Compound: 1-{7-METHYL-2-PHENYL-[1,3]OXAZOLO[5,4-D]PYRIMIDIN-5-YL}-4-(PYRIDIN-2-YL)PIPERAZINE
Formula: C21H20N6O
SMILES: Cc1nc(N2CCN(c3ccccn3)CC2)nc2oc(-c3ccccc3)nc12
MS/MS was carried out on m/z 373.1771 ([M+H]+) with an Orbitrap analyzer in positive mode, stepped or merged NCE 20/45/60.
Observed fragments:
abundant: [121.076 [C7H9N2+], 253.108 [C14H13N4O+], 373.177 [C21H21N6O+]]
low abundance: [94.065, 96.044, 147.091 [C9H11N2+], 203.081]
